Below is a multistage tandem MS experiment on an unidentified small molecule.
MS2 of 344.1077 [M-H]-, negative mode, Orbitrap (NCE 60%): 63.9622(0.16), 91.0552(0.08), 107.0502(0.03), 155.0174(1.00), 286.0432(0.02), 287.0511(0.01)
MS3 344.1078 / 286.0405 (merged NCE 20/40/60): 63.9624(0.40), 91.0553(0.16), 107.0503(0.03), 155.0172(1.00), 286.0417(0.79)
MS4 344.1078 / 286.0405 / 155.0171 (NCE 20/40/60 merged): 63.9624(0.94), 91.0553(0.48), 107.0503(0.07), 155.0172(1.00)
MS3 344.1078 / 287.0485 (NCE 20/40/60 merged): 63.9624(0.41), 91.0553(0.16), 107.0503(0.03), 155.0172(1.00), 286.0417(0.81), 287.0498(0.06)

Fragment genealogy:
C17H18N3O3S-, minus C3H8N gives C14H10N2O3S-, minus C7H3N2O gives C7H7O2S-
C17H18N3O3S-, minus C3H7N gives C14H11N2O3S-
1. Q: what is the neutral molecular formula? C17H19N3O3S
2. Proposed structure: Cc1ccc(S(=O)(=O)Nc2ccc3onc(CN(C)C)c3c2)cc1
